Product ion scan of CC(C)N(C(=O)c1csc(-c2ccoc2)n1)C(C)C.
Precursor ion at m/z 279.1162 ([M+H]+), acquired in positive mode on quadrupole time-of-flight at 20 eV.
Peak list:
Major, over 30% at m/z 177.9963; 195.0229; 237.0698.
Moderate, 5 to 30% at m/z 177.0125; 279.1173.
